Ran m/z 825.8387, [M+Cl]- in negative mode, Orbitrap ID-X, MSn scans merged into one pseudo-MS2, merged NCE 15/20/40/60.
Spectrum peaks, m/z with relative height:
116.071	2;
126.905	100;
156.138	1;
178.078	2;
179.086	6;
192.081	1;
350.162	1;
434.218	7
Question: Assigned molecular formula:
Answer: C18H24I3N3O8
Question: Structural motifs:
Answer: amide, alcohol, methoxy, benzene ring
Question: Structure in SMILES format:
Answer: COCC(=O)Nc1c(I)c(C(=O)NCC(O)CO)c(I)c(C(=O)N(C)CC(O)CO)c1I
Question: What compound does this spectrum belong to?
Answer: iopromide
